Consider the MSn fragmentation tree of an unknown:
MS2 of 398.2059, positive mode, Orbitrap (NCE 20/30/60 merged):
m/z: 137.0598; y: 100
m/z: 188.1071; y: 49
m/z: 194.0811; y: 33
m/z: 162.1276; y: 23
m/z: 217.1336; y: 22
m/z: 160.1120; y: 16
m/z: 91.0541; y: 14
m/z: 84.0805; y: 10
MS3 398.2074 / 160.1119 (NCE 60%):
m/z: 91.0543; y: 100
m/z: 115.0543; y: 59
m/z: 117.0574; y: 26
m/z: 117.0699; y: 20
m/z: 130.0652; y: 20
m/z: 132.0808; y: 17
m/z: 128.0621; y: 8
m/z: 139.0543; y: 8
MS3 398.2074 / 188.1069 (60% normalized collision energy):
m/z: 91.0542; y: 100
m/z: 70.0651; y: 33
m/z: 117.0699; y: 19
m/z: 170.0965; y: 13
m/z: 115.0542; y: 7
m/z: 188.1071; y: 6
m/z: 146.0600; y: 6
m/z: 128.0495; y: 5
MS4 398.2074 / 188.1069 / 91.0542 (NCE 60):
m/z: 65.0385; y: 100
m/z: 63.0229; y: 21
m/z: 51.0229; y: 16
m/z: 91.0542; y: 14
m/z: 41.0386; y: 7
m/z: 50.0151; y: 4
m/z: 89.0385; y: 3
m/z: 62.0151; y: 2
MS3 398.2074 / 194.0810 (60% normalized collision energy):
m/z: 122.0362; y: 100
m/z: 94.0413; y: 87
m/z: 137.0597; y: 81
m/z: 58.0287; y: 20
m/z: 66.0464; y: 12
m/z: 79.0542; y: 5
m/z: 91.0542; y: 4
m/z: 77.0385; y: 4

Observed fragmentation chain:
C22H28N3O4+, minus C11H14N2O4 gives C11H14N+
C22H28N3O4+, minus C10H14N2O3 gives C12H14NO+, minus C5H7NO gives C7H7+
C22H28N3O4+, minus C12H16N2O gives C10H12NO3+
Adduct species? [M+H]+. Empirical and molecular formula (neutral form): C22H27N3O4. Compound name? 2-benzyl-N-{[4-(carbamoylmethoxy)-3-methoxyphenyl]methyl}pyrrolidine-1-carboxamide. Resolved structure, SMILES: COc1cc(CNC(=O)N2CCCC2Cc2ccccc2)ccc1OCC(N)=O.
